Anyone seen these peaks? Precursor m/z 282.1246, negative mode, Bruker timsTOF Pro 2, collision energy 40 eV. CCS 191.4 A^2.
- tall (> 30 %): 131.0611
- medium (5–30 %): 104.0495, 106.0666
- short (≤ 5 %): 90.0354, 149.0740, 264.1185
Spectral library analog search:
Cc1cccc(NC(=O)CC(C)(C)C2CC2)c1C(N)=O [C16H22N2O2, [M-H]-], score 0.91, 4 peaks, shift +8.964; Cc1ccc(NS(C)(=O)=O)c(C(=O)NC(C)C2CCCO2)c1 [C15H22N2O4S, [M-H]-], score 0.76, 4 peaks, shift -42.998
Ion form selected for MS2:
[M-H]-
Possible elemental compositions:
C16H17N3O2 (-0.7 ppm), C10H23Cl2N5 (-4.1 ppm), C10H19F2N3O4 (-8.8 ppm); 22 CHNOPSFCl formulas within 10 ppm
Suggest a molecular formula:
C16H17N3O2
Top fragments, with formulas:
106.0666 C7H8N-
What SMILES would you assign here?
Cc1cccc(NC(=O)CCc2ccncc2)c1C(N)=O
